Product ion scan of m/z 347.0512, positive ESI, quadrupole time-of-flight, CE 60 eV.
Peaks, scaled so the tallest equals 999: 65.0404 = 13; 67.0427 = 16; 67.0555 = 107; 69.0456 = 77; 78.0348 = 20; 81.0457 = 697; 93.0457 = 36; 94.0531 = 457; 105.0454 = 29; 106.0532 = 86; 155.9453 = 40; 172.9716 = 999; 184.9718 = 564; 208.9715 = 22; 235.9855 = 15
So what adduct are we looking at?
[M+H]+
Neutral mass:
346.0429
Provide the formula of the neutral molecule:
C15H15BrN4O
Which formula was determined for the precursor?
C15H16BrN4O+
Peak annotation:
184.9718 C6H6BrN2+, 172.9716 C5H6BrN2+, 155.9453 C5H3BrN+, 81.0457 C4H5N2+, 69.0456 C3H5N2+, 67.0555 C5H7+
Best-matching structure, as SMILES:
c1cnc(CN(C(=O)C2CC=CC2)c2cncc(Br)c2)[nH]1
